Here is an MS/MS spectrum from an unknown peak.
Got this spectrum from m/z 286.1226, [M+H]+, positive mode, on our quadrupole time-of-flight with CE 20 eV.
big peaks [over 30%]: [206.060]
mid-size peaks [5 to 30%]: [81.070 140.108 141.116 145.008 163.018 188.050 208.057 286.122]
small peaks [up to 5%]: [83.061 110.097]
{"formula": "C12H19N3O3S", "smiles": "Cn1cnc(S(=O)(=O)N2CCOC3(CCCC3)C2)c1"}
